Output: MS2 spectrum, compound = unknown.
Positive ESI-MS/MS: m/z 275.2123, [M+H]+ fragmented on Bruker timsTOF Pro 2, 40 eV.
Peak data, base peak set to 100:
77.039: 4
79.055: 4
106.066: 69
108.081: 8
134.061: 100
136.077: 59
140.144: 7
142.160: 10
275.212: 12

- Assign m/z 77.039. C6H5+
- What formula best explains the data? C17H26N2O
- What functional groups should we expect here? amide; pyridine; piperidine
- Please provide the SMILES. c1cc(C)nc(C)c1C(=O)N1CCCC(CC)(CC)C1
